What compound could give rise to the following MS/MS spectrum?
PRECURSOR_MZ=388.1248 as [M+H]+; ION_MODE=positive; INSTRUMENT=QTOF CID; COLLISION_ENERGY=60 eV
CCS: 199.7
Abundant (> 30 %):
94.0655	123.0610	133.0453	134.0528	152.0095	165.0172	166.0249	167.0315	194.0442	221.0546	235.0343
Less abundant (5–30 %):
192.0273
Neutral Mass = 387.1165
Fragments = 235.0343 C11H8FN2OS+; 194.0442 C10H9FNS+; 192.0273 C10H7FNS+
Formula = C18H18FN5O2S
Groups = amide; benzene ring; thiazole; aryl fluoride
Smiles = Cc1sc(NC(=O)c2cn(CC3(C)COC3)nn2)nc1-c1ccc(F)cc1
